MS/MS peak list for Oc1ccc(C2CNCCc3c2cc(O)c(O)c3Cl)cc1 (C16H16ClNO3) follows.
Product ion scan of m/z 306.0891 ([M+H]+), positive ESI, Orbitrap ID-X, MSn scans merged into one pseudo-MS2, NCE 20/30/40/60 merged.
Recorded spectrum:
strong (>30%): 95.0490 107.0489 171.0206 306.0889
medium (5-30%): 51.0229 77.0384 89.0384 91.0541 125.0151 131.0490 136.0757 149.0151 160.0517 195.0206 212.0471 289.0625
